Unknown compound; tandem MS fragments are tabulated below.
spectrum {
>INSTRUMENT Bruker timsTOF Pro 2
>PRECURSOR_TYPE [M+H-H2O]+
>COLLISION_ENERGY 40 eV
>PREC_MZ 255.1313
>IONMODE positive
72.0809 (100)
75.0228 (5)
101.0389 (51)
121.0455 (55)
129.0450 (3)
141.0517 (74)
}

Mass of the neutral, [M+H-H2O]+ basis: 255.1313 + 17.0033 = 272.1346 Da
Mass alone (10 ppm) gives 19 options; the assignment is C13H18F2N2O2, error +3.5 ppm, RDBE 5.
Fragment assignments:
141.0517 C8H7F2+, loss of C5H10N2O
101.0389 C8H5+, loss of C5H12F2N2O
75.0228 C6H3+, loss of C7H14F2N2O
72.0809 C4H10N+, loss of C9H7F2NO
Candidate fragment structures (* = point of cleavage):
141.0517 *CCc1cc(F)ccc1F
72.0809 *NCC(*)(C)C
Assigned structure CC(C)(O)CNC(=O)NCCc1cc(F)ccc1F; molecular formula C13H18F2N2O2.
